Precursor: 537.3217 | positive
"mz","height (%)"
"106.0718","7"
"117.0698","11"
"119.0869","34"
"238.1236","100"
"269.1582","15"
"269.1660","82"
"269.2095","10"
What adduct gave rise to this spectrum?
[2M+H]+
Elemental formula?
C17H20N2O
Ring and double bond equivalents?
9
Which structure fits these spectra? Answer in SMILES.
c1(NCc2ccc(C)c(C)c2)ccc(C(=O)NC)cc1
Which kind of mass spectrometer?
Bruker timsTOF Pro 2
Energy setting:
20/40/60 eV combined
Collision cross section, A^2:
224.5
